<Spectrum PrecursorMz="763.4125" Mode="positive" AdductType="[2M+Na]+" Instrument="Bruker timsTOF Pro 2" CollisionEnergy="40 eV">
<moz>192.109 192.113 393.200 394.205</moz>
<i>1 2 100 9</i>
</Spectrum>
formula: C19H26N6O2
precursor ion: C38H52N12NaO4+
smiles: N1CCN(C2CCN(C(=O)NCCn3c(C)nc4ccccc43)CC2)C1=O
name: N-[2-(2-methyl-1H-1,3-benzodiazol-1-yl)ethyl]-4-(2-oxoimidazolidin-1-yl)piperidine-1-carboxamide
